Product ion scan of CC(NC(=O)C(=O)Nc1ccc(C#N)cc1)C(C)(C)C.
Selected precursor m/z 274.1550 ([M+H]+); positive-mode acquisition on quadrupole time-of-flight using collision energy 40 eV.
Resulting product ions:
90.0344/10;
102.0344/3;
117.0452/3;
118.0291/3;
119.0610/6;
145.0401/100
